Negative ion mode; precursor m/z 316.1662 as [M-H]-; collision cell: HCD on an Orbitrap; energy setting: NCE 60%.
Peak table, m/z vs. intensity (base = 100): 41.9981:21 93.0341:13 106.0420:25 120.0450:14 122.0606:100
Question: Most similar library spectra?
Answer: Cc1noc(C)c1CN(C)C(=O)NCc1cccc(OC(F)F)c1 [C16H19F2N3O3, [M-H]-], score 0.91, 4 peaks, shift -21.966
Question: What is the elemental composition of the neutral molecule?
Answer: C17H23N3O3
Question: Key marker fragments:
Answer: 41.9981 = cyanate
Question: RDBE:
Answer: 8
Question: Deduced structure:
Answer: O=C(NCc1cccc(O)c1)NC1CCN(C(=O)C2CC2)CC1
